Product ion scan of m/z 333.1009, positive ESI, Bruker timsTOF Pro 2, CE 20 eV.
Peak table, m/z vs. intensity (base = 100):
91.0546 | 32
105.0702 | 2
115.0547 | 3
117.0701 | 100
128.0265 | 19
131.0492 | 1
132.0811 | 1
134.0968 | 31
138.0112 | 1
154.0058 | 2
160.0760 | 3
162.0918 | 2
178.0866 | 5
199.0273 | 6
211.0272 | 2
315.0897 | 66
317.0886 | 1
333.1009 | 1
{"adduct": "[M+H]+", "formula": "C17H17ClN2O3", "rdbe": "10", "groups": "amide; alcohol; benzene ring; aryl chloride", "smiles": "O=C(Nc1cccc(Cl)c1)C(=O)NC(CO)Cc1ccccc1"}
